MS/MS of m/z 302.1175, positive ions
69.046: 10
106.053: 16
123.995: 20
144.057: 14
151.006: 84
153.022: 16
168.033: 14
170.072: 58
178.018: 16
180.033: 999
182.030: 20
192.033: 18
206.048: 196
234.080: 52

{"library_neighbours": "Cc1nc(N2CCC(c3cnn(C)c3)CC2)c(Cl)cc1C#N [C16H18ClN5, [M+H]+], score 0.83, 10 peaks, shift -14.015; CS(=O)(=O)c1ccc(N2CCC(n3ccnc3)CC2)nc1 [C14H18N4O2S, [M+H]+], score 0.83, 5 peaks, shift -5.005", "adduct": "[M+H]+", "neutral_mass": "301.1094", "formula": "C15H16ClN5", "fragments": "234.080 C12H13ClN3+; 206.048 C10H9ClN3+; 180.033 C8H7ClN3+; 170.072 C10H8N3+; 151.006 C7H4ClN2+", "rdbe": "10", "smiles": "Cc1nc(N2CCC(n3ccnc3)CC2)c(Cl)cc1C#N", "instrument": "Bruker timsTOF Pro 2", "collision_energy": "40 eV", "ccs": "180.1"}
